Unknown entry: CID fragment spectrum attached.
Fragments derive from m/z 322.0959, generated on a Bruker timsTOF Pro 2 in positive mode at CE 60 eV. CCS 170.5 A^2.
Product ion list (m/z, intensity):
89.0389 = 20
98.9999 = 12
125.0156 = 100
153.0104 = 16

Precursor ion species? [M+H]+
Neutral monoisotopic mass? 321.0880
Formula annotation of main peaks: 153.0104 C8H6ClO+, 125.0156 C7H6Cl+, 89.0389 C7H5+
Give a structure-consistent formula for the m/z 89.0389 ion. C7H5+
Fingerprint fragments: 125.0156 = chlorobenzyl
Give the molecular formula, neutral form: C15H16ClN3O3
Groups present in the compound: amide, benzene ring, pyrazole, aryl chloride
What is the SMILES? Cc1ccc(Cl)cc1C(=O)NC1COCC1Oc1cn[nH]c1
